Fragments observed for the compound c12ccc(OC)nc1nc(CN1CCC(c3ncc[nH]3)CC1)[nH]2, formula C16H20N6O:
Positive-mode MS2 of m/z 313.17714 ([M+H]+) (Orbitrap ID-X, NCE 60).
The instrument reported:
above 30% of base peak: 96.08025 [C6H10N+],152.11766 [C8H14N3+],162.06560 [C8H8N3O+] | 5-30%: 69.04429 [C3H5N2+],121.07548 [C7H9N2+],134.07079 [C7H8N3+],135.09114 [C8H11N2+],150.10202 [C8H12N3+],164.11777 [C9H14N3+] | below 5%: 80.01263,82.06467 [C5H8N+],121.03909,150.06564 [C7H8N3O+]
